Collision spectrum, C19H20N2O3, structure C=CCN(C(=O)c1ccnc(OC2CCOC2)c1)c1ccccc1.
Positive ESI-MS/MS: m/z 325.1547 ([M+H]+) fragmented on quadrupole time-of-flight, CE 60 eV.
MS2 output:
• 77.0257 (15)
• 77.0379 (4)
• 78.0335 (5)
• 91.0545 (3)
• 94.0289 (6)
• 95.0365 (100)
• 106.0653 (8)
• 115.0539 (3)
• 117.0572 (3)
• 118.0649 (4)
• 124.0761 (3)
• 135.0674 (3)
• 167.0728 (3)
• 191.0745 (2)
• 195.0557 (3)
• 213.0667 (2)
